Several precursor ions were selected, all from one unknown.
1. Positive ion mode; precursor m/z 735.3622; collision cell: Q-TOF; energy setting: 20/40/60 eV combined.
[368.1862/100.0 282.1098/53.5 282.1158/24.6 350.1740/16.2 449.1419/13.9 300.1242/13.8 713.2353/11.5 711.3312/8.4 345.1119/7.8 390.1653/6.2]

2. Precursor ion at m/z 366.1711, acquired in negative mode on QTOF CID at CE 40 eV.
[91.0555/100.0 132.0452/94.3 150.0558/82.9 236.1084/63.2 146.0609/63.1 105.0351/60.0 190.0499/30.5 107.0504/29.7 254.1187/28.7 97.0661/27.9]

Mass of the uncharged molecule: 367.1775 from 735.3622 as [2M+H]+, 367.1784 from 366.1711 as [M-H]-.
FORMULA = C22H25NO4
FRAGMENTS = from the [M-H]- precursor, 236.1084 C16H14NO-; 150.0558 C8H8NO2-; 146.0609 C9H8NO-; 132.0452 C8H6NO-; 91.0555 C7H7-
SMILES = O=C(O)c1cccc(CCNC(=O)C(OC2CCCC2)c2ccccc2)c1
NAME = 3-{2-[2-(cyclopentyloxy)-2-phenylacetamido]ethyl}benzoic acid
